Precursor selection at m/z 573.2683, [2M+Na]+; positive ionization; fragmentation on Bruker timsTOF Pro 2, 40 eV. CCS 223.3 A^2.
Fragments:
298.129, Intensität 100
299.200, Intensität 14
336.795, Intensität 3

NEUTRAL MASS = 275.1382
FORMULA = C13H17N5O2
PRECURSOR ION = C26H34N10NaO4+
